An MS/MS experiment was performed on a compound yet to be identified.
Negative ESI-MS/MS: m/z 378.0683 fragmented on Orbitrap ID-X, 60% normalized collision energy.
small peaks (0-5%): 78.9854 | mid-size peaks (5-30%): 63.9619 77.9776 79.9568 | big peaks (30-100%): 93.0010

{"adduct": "[M+Cl]-", "formula": "C17H17N3O3S", "rdbe": "11", "groups": "amide, sulfone, benzene ring, imidazole", "smiles": "CS(=O)(=O)CC(=O)NCc1ccc(-n2cnc3ccccc32)cc1"}
